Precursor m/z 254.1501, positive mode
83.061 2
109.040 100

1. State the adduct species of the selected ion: [M+H]+
2. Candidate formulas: C12H19N3O3 (+0.7 ppm), C10H24NO4P (-5.8 ppm), C10H16FN7 (-9.1 ppm); 8 CHNOPSFCl formulas within 10 ppm
3. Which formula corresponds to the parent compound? C12H19N3O3
4. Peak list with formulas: 109.040 C5H5N2O+
5. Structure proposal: CCCN(CC(=O)O)C(=O)c1cc(C)nn1CC
6. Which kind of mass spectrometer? Bruker timsTOF Pro 2
7. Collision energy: 60 eV
8. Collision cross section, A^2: 158.7
